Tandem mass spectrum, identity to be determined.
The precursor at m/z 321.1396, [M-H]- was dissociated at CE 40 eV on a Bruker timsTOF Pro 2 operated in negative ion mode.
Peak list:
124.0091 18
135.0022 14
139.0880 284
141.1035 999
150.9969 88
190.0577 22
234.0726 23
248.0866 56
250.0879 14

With [M-H]- as the ion type, we get M = 321.1396 + 1.0073 = 322.1469.
Formula: C15H22N4O2S, +1.6 ppm, RDBE 7 (one of 38 candidates at 10 ppm).
Assigned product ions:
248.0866 C12H14N3OS-, loss of C3H7NO
150.9969 C6H3N2OS-, loss of C9H18N2O
141.1035 C7H13N2O-, loss of C8H8N2OS
139.0880 C7H11N2O-, loss of C8H10N2OS
The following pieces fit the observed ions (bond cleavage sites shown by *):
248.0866 *CSc1ccc(NC(=O)N2CCCC(*)C2)cn1
150.9969 *Sc1ccc(NC(*)=O)cn1
141.1035 *N1CCCC(NC(C)=O)C1
139.0880 *N1CCCC(NC(C)=O)C1
Output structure CCSc1ccc(NC(=O)N2CCCC(NC(C)=O)C2)cn1, formula C15H22N4O2S.
Heads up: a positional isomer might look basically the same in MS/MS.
